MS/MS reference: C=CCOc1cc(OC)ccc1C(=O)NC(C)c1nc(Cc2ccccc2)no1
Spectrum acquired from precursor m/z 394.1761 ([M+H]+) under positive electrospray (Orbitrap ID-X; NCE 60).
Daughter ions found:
Peak      m/z       rel. int.
=============================
1         41.0386   18.0
2         79.0542   19.1
3         91.0542   41.5
4         103.0542  67.4
5         105.0699  67.1
6         121.0648  28.3
7         135.0442  40.9
8         135.0805  100.0
9         137.0599  28.1
10        151.0391  44.0
11        163.0756  34.2
12        181.0499  21.8
